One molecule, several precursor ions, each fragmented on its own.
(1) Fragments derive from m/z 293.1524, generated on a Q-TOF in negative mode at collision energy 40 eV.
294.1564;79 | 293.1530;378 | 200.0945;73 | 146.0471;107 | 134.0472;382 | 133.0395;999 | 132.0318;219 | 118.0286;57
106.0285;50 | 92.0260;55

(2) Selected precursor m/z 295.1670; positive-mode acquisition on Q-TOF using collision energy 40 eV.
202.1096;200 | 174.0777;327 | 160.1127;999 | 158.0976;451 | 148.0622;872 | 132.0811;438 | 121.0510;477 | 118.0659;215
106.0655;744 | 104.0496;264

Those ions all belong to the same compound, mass 294.1597 from 293.1524 as [M-H]-; 294.1597 from 295.1670 as [M+H]+.
formula: C16H18N6
fragments: from the [M-H]- precursor, 200.0945 C10H10N5-, 146.0471 C6H4N5-, 134.0472 C5H4N5-, 133.0395 C5H3N5-, 132.0318 C5H2N5-
smiles: c1nc2ncnc(NCC3CCN(c4ccccc4)C3)c2[nH]1
